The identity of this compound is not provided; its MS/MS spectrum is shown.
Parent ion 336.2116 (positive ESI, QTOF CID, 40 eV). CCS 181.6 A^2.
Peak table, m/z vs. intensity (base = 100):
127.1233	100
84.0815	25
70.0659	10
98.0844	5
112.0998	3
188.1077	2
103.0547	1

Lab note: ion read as [M+H]+, so M = 336.2116 - 1.0073 = 335.2043 Da.
20 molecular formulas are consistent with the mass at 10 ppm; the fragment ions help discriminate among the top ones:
C15H30FN3O2S +0.1 ppm, 99%
C18H29N3OS +3.6 ppm, 100%
C15H27F2N3O3 +6.8 ppm, 99%
C15H25N7O2 -7.9 ppm, 100%
C11H26FN9S +8.2 ppm, 99%
Fragments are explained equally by C18H29N3OS and C15H25N7O2; identified formula C18H29N3OS (+3.6 ppm, RDBE 6).
Explaining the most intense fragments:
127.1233 C7H15N2+, loss of C11H15NOS
112.0998 C6H12N2+, loss of C12H18NOS
98.0844 C5H10N2+, loss of C13H20NOS
84.0815 C5H10N+, loss of C13H20N2OS
70.0659 C4H8N+, loss of C14H22N2OS
Here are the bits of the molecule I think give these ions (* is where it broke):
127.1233 *C(C)N1CCN(C)CC1
98.0844 *N1CCN(C)CC1
84.0815 *CCN(C)CC*
What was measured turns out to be CC(C(=O)NCC1(c2cccs2)CCCC1)N1CCN(C)CC1, i.e. C18H29N3OS.
